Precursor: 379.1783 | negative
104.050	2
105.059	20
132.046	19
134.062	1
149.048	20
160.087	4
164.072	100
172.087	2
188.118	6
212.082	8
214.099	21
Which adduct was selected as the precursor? [M-H]-. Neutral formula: C21H24N4O3. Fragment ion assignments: 214.099 C12H12N3O-; 212.082 C12H10N3O-; 164.072 C9H10NO2-; 132.046 C8H6NO-; 105.059 C7H7N-. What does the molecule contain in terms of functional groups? ester; amide; methoxy; benzene ring; pyrazole; pyrimidine. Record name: methyl 2-methyl-3-(3-{2,5,7-trimethylpyrazolo[1,5-a]pyrimidin-6-yl}propanamido)benzoate. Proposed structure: COC(=O)c1cccc(NC(=O)CCc2c(C)nc3cc(C)nn3c2C)c1C. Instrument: Bruker timsTOF Pro 2. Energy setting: 40 eV. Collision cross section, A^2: 203.1.
